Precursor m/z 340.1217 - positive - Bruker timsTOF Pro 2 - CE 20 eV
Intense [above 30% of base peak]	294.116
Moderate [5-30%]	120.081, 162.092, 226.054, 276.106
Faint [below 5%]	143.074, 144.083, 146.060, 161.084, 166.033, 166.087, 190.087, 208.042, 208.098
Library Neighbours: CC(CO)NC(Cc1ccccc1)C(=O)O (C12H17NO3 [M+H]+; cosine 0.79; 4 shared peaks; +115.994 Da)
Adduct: [M+H]+
Neutral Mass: 339.1140
Candidate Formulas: C16H21NO5S (+1.1 ppm), C19H18ClN3O (+1.7 ppm), C8H21Cl2F2N7O (-2.5 ppm), C8H20ClF2N5O5 (+6.8 ppm), C9H21F3N3O5P (-7.9 ppm); 64 CHNOPSFCl formulas within 10 ppm
Formula: C16H21NO5S
Precursor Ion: C16H22NO5S+
Fragments: 294.116 C15H20NO3S+; 276.106 C15H18NO2S+; 226.054 C10H12NO3S+; 162.092 C10H12NO+; 120.081 C8H10N+
Neutral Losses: CH2O2 (formic acid (or H2O + CO)) to 294.116
Smiles: CC(C(=O)O)c1cccc(NC(=O)CS(=O)(=O)C2CCCC2)c1
